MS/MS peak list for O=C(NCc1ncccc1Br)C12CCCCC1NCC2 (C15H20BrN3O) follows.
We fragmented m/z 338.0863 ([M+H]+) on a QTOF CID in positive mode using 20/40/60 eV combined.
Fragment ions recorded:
mz[338.087]=83 C15H21BrN3O+
mz[321.059]=2 C15H18BrN2O+
mz[320.076]=3 C15H19BrN3+
mz[186.987]=5 C6H8BrN2+
mz[169.960]=6 C6H5BrN+
mz[152.107]=3 C9H14NO+
mz[124.112]=100 C8H14N+
mz[122.097]=4 C8H12N+
mz[95.086]=10 C7H11+
mz[82.065]=4 C5H8N+
mz[81.070]=3 C6H9+
mz[79.055]=3 C6H7+
CCS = 173.7
